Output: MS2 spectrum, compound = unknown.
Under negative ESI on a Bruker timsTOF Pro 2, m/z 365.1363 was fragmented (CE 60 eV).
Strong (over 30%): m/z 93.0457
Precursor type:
[M+Cl]-
Elemental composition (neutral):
C15H21F3N4O
Please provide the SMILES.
O=C(NCCC1CCN(CC(F)(F)F)CC1)Nc1cccnc1
